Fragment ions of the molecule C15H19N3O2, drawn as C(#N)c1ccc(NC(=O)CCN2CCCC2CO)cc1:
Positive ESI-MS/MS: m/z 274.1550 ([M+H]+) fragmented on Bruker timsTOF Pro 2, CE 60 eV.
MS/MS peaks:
114.0917 = 999 C6H12NO+
70.0652 = 190 C4H8N+
96.0814 = 144 C6H10N+
85.0648 = 114 C5H9O+
67.0541 = 104 C5H7+
84.0802 = 96 C5H10N+
81.0564 = 42 C5H7N+
